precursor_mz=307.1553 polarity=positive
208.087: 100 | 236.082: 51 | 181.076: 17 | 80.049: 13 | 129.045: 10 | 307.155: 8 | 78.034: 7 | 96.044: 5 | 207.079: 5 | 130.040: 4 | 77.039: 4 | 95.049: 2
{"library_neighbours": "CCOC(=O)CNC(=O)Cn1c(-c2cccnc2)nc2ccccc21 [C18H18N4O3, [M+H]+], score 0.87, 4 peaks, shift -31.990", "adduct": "[M+H]+", "formula": "C18H18N4O", "precursor_ion": "C18H19N4O+", "smiles": "O=C(Cn1c(-c2ccccn2)nc2ccccc21)N1CCCC1", "instrument": "Orbitrap ID-X, MSn scans merged into one pseudo-MS2", "collision_energy": "stepped or merged NCE 15/20/40/60"}
